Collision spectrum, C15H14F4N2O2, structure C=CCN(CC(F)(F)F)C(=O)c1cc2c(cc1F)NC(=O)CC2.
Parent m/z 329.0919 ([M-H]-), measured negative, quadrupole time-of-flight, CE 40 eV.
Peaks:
[163.043, 100]  [189.047, 38]  [329.093, 14]  [135.049, 10]  [220.045, 9]  [248.041, 7]  [191.038, 5]  [204.081, 5]
CCS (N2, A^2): 171.5
